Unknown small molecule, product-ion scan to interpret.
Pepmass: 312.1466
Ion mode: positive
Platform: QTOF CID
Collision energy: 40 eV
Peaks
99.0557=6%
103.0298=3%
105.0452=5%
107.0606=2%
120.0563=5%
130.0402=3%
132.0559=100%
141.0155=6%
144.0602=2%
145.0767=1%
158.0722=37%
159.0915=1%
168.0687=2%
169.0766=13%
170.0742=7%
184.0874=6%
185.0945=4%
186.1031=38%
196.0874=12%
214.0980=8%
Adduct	[M+H]+
Neutral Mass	311.1382
Precursor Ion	C16H18N5O2+
Fragments	186.1031 C11H12N3+; 158.0722 C9H8N3+; 132.0559 C7H6N3+
Formula	C16H17N5O2
Rdbe	11
Smiles	Cc1cc(NC(=O)C2CCN(c3ncccc3C#N)CC2)no1
